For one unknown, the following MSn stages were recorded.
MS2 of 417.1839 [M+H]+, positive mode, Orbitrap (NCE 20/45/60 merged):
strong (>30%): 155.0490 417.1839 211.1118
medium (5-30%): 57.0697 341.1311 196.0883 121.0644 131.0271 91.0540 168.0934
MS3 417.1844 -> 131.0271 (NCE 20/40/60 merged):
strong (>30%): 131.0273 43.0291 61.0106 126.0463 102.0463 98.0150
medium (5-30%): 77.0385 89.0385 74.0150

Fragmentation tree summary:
C22H29N2O4S+ -(C18H22O3)-> C4H7N2OS+
{"formula": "C22H28N2O4S", "smiles": "COCCOC(=O)C1=C(C)N=C2SC(C)C(=O)N2C1c1ccc(C(C)(C)C)cc1"}
